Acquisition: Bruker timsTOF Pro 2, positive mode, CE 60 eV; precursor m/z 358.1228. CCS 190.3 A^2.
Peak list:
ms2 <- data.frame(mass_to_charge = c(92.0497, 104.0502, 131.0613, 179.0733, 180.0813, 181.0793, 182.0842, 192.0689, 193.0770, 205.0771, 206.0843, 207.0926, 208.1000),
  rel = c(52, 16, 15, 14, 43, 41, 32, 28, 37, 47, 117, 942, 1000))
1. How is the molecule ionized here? [M+H]+
2. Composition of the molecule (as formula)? C18H19N3O3S
3. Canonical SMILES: Cc1cccn2cc(-c3cccc(S(=O)(=O)N4CCOCC4)c3)nc12
4. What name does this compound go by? 4-(3-{8-methylimidazo[1,2-a]pyridin-2-yl}benzenesulfonyl)morpholine
